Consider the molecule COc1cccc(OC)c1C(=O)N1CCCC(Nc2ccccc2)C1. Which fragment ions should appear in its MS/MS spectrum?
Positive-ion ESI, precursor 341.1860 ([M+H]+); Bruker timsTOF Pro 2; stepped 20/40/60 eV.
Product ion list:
{"mz": [107.013, 122.037, 150.031, 165.055, 341.187],
 "I": [8, 9, 16, 100, 3],
 "annotation": ["", "C7H6O2+", "C8H6O3+", "C9H9O3+", "C20H25N2O3+"]}
